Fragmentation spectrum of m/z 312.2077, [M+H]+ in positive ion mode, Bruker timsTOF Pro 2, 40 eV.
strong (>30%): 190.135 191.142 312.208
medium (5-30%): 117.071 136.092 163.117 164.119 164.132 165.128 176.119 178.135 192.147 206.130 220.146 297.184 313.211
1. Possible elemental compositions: C19H25N3O (+2.1 ppm), C13H27F2N3O3 (-5.2 ppm), C13H30ClN3O3 (+9.2 ppm); 16 CHNOPSFCl formulas within 10 ppm
2. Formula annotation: C19H25N3O
3. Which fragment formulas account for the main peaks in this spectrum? 190.135 C11H16N3+; 178.135 C10H16N3+; 176.119 C10H14N3+; 164.119 C9H14N3+; 117.071 C9H9+
4. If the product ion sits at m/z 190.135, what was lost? C8H10O
5. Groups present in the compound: benzene ring; morpholine; pyrimidine
6. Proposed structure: CC(C)(C)c1nccc(N2CCOCC2Cc2ccccc2)n1
